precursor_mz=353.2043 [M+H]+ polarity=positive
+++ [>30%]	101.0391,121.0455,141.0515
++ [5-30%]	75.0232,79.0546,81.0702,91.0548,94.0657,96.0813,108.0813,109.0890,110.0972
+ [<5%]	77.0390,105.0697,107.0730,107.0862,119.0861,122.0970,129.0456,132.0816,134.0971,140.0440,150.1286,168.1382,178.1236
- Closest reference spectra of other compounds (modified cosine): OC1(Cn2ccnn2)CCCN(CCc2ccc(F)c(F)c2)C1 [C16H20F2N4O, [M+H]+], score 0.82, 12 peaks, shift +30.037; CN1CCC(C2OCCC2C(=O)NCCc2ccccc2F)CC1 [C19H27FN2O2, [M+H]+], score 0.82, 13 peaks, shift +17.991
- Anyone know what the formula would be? C19H26F2N2O2
- Molecular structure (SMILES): CN1CCC(C2OCCC2C(=O)NCCc2c(F)cccc2F)CC1
- Compound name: (2R,3S)-N-[2-(2,6-difluorophenyl)ethyl]-2-(1-methylpiperidin-4-yl)oxolane-3-carboxamide
- Instrument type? Bruker timsTOF Pro 2
- CE: 60 eV
- CCS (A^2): 178.4
